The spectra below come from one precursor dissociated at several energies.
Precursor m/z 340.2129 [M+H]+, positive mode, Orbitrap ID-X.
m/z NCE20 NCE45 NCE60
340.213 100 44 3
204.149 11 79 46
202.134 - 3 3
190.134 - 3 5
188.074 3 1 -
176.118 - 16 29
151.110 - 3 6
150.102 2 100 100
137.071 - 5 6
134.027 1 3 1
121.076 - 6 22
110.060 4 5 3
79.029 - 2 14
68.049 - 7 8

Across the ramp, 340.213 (C19H26N5O+) is the base peak at the low end and 150.102 (C8H12N3+) at the high end.
What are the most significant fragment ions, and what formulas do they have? 204.149 C12H18N3+, 176.118 C10H14N3+, 150.102 C8H12N3+, 121.076 C7H9N2+, 79.029 C4H3N2+. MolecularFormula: C19H25N5O. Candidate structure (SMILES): CC(C)c1nccc(N2CCC(COc3ccc(C4CC4)nn3)C2)n1. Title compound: 4-(3-{[(6-cyclopropylpyridazin-3-yl)oxy]methyl}pyrrolidin-1-yl)-2-(propan-2-yl)pyrimidine.
